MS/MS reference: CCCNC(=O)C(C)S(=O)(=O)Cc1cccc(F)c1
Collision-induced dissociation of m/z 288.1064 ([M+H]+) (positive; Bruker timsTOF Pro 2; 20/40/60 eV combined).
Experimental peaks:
Strong: [109.045]
Medium: [83.029	115.100]
Weak: [77.006	86.060	162.059	223.137	224.145	288.107]
